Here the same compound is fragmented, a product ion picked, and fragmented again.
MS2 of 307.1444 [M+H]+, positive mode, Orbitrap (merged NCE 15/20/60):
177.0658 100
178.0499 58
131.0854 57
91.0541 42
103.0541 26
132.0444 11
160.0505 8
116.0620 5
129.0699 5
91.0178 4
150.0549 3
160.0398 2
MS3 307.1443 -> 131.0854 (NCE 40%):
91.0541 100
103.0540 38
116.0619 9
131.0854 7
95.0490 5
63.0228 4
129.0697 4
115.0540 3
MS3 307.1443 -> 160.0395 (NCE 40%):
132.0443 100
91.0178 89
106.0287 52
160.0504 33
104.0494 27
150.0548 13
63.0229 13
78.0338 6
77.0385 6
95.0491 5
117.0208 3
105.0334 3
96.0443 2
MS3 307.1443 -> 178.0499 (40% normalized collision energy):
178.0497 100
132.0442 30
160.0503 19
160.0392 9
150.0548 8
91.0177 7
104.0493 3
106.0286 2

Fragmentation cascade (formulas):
C19H19N2O2+ -(C9H8N2O2)-> C10H11+
C19H19N2O2+ -(C10H13N)-> C9H6NO2+
- What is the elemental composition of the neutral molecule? C19H18N2O2
- Predicted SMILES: c1ccc(C(=O)NC2(c3ccccc3)CCC2)c2nc(C)oc12
